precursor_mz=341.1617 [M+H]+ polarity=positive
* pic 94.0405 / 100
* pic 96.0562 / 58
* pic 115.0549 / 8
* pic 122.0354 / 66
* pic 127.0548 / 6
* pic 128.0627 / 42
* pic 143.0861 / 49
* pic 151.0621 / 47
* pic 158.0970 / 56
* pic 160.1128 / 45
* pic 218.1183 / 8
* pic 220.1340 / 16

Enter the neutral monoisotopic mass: 340.1535
Formula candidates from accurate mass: C18H20N4O3 (+2.6 ppm), C10H21F5N4O3 (+3.1 ppm), C13H20F4N4O2 (+6.4 ppm); 48 CHNOPSFCl formulas within 10 ppm
Molecular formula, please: C18H20N4O3
Identify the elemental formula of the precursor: C18H21N4O3+
Substructure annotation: ester, amide, methoxy, benzene ring, piperidine
Q: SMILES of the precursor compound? COC(=O)C1(c2ccccc2)CCN(C(=O)c2nccnc2N)CC1
Identify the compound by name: methyl 1-(3-aminopyrazine-2-carbonyl)-4-phenylpiperidine-4-carboxylate
Instrument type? Bruker timsTOF Pro 2
CE: 40 eV
CCS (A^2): 187.5
